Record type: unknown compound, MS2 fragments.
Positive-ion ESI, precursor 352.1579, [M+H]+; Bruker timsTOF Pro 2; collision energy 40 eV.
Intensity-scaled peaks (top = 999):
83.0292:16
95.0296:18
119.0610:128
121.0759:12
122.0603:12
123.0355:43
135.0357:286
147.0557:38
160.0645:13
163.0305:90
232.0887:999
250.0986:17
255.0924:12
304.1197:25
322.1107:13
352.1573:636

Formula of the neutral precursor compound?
C19H18FN5O
Rings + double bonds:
13
List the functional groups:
amide; benzene ring; pyridine; aryl fluoride
In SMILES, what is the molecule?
CCCc1nc(C(=O)N2CCc3cnccc32)nn1-c1ccccc1F
